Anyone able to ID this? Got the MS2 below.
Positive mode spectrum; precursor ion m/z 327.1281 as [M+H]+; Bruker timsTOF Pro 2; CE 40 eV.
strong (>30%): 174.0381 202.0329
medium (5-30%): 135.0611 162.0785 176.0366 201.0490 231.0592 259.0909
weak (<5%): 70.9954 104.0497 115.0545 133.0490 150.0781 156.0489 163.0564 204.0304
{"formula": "C17H18N4OS", "name": "N-[3-(1H-imidazol-1-yl)propyl]-2-(2-phenyl-1,3-thiazol-4-yl)acetamide", "smiles": "C(CCn1ccnc1)NC(=O)Cc1csc(-c2ccccc2)n1"}
